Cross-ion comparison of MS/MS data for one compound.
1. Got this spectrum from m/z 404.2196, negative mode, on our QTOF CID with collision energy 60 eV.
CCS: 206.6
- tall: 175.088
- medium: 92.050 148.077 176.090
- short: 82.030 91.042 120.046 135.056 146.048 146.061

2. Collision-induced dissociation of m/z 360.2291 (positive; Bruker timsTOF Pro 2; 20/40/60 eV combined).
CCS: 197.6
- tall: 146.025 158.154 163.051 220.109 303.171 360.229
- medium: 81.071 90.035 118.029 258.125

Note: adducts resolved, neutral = 359.2214 from 404.2196 as [M+HCOO]-; 359.2218 from 360.2291 as [M+H]+.
Formula	C20H29N3O3
Fragments	from the [M+H]+ precursor, 303.171 C17H23N2O3+, 220.109 C11H14N3O2+, 163.051 C8H7N2O2+, 158.154 C9H20NO+, 146.025 C8H4NO2+
Smiles	C(=O)(Nc1cccc(C(=O)NC2CC2)c1)NC1CCOC(CC(C)C)C1
